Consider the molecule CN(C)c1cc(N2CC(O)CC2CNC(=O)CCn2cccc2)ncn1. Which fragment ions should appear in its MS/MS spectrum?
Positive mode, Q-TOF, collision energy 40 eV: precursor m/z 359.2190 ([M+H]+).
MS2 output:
strong (>30%): 203.1301 [C11H15N4+] 221.1402 [C11H17N4O+] 359.2205 [C18H27N6O2+]
medium (5-30%): 80.0503 [C5H6N+] 139.0986 [C6H11N4+] 151.0990 [C7H11N4+] 181.1092 [C8H13N4O+] 238.1669 [C11H20N5O+] 292.1771 [C14H22N5O2+] 341.2094 [C18H25N6O+]
weak (<5%): 82.0662 [C5H8N+] 95.0615 [C5H7N2+] 112.0877 122.0606 [C7H8NO+] 163.0988 [C8H11N4+] 165.1142 [C8H13N4+] 177.1143 [C9H13N4+] 220.1561 [C11H18N5+] 274.1666 [C14H20N5O+]
